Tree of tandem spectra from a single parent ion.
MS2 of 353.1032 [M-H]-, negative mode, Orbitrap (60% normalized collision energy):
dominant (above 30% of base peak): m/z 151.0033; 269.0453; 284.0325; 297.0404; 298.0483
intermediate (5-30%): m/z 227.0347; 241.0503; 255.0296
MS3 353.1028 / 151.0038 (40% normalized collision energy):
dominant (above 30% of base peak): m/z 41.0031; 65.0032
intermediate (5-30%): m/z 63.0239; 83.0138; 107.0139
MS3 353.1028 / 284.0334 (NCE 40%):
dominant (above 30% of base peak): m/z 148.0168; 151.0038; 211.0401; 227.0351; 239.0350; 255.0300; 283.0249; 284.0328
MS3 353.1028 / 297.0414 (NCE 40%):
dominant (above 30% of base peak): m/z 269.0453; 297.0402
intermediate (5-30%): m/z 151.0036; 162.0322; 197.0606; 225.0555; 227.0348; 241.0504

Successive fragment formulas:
C20H17O6-, minus C5H9 gives C15H8O6-
C20H17O6-, minus C4H8 gives C16H9O6-
- Elemental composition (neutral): C20H18O6
- What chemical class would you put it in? Phenylpropanoids and polyketides / Isoflavonoids
- Candidate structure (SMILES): CC(C)=CCc1cc(-c2coc3cc(O)cc(O)c3c2=O)cc(O)c1O
- Which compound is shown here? Glycyrrhisoflavone
